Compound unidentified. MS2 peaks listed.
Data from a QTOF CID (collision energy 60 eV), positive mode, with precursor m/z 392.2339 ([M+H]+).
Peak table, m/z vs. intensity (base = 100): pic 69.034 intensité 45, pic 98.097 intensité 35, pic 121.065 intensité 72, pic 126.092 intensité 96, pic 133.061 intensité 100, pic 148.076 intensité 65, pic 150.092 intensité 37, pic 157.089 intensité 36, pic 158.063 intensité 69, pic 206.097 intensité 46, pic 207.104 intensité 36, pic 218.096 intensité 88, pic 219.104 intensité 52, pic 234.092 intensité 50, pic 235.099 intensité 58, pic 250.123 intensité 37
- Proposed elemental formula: C24H29N3O2
- What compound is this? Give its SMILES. CCC1NCCC1C(=O)NCC(c1ccc(OC)cc1)c1c[nH]c2ccccc12
